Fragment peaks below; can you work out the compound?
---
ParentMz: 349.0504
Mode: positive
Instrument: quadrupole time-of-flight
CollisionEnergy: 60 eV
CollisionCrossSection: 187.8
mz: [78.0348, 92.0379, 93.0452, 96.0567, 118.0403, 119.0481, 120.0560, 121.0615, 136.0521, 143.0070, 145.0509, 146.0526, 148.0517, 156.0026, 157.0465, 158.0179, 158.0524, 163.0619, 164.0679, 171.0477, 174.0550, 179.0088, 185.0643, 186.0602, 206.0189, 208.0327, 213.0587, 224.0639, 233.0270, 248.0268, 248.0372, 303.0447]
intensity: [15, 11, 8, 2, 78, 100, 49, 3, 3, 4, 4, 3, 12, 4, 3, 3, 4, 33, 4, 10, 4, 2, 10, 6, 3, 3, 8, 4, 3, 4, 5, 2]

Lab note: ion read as [M+H]+, so M = 349.0504 - 1.0073 = 348.0431 Da.
133 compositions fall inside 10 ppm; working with C15H10ClFN4O3 (+1.7 ppm; RDBE 12).
The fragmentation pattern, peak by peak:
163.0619 C7H7N4O+, loss of C8H4ClFO2
156.0026 C7H4ClFN+, loss of C8H7N3O3
145.0509 C7H5N4+, loss of C8H6ClFO3
143.0070 C7H5ClF+, loss of C8H6N4O3
120.0560 C6H6N3+, loss of C9H5ClFNO3
118.0403 C6H4N3+, loss of C9H7ClFNO3
The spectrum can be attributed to 2-(4-chloro-3-fluorophenyl)-2-({[1,2,4]triazolo[4,3-a]pyridin-6-yl}formamido)acetic acid, C15H10ClFN4O3, c1(F)cc(C(NC(=O)c2ccc3nncn3c2)C(=O)O)ccc1Cl.
